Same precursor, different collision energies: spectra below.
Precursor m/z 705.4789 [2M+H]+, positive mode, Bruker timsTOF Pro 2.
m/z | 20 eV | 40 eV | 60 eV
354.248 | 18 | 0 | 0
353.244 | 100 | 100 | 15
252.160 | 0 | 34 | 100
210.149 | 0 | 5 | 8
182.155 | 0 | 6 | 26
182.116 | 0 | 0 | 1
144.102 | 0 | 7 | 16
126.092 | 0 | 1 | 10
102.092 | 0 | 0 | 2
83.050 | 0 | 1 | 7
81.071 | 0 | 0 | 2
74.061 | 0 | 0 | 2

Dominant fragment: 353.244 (C19H33N2O4+) at low energy, 252.160 (C14H22NO3+) at high energy.
{"fragments": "353.244 C19H33N2O4+; 252.160 C14H22NO3+; 182.155 C11H20NO+; 144.102 C7H14NO2+", "formula": "C19H32N2O4", "smiles": "N(C(=O)C(C)(C)C)C1CCC(C(=O)N2CCOC3(CCOC3)C2)CC1"}
